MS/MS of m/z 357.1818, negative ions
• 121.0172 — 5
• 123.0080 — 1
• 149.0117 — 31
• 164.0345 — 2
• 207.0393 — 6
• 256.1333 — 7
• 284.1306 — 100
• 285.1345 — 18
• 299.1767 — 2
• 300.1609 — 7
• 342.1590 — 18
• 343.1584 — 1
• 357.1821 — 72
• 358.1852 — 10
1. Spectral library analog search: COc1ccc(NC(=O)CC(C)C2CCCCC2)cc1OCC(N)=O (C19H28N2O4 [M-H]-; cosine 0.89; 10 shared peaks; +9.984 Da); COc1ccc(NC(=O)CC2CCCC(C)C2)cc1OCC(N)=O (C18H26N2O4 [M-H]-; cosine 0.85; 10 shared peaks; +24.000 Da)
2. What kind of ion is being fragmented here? [M-H]-
3. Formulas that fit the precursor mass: C20H26N2O4 (-0.5 ppm), C12H30N4O6S (+1.3 ppm), C18H31O5P (-5.1 ppm), C14H28F2N2O6 (-6.9 ppm), C14H32FN2O3PS (+9.9 ppm); 55 CHNOPSFCl formulas within 10 ppm
4. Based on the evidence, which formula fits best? C20H26N2O4
5. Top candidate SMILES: COc1ccc(NC(=O)C23CC4CC(CC(C4)C2)C3)cc1OCC(N)=O
6. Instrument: Bruker timsTOF Pro 2
7. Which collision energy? 20/40/60 eV combined
8. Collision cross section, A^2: 194.5
